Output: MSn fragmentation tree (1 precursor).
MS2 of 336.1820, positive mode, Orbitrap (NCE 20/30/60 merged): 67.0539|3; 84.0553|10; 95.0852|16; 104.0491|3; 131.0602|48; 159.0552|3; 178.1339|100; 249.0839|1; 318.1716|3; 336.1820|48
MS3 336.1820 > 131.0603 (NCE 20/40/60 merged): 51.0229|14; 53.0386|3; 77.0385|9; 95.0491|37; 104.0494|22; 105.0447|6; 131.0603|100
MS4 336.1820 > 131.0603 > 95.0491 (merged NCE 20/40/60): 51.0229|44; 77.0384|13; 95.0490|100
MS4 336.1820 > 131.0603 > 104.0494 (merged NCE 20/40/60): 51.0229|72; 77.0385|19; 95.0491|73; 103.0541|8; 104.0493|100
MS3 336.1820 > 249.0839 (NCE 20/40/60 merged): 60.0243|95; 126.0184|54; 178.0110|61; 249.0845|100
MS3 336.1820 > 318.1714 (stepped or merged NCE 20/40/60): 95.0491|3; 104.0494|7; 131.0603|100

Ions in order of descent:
C19H22N5O+ -(C11H15N3O)-> C8H7N2+ -(CHN)-> C7H6N+
C19H22N5O+ -(H2O)-> C19H20N5+
What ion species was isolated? [M+H]+. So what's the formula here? C19H21N5O. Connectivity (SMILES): O=C(Cc1[nH]nc2ccccc12)Nc1cc(C2CC3CCC2C3)[nH]n1.
